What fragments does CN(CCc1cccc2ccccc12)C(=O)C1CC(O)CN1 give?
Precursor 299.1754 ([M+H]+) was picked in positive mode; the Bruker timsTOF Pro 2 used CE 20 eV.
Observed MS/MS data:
m/e = 68.0500 86.0604 155.0862 186.1285 299.1762
INTENSITY = 3 44 12 100 61
ion = [C4H6N+] [C4H8NO+] [C12H11+] [C13H16N+] [C18H23N2O2+]
Collision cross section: 164.7
